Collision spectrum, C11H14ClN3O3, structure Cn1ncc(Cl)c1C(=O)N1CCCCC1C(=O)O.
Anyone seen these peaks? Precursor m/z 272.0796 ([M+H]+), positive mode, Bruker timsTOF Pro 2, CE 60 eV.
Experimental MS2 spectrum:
73.9797:235
74.9874:37
75.9954:291
79.0293:62 = C4H3N2+
80.0375:263 = C4H4N2+
82.0657:42 = C5H8N+
84.0813:999 = C5H10N+
87.9953:264
90.0113:63
101.9988:125 = C3H3ClN2+
115.0054:64 = C4H4ClN2+
117.0222:243 = C4H6ClN2+
128.0709:101 = C6H10NO2+
143.0012:911 = C5H4ClN2O+
